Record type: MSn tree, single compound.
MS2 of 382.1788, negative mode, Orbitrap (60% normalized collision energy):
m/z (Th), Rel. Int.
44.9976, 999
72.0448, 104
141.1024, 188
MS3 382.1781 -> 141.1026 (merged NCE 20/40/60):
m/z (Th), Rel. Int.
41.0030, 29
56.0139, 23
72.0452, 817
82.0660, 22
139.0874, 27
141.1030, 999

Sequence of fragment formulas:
C18H25FN3O5- -(C11H12FNO4)-> C7H13N2O-
ADDUCT: [M+HCOO]-
FORMULA: C17H24FN3O3
SMILES: c1cc(CNC(=O)N2CCCC(C(=O)NC)C2)cc(F)c1OCC
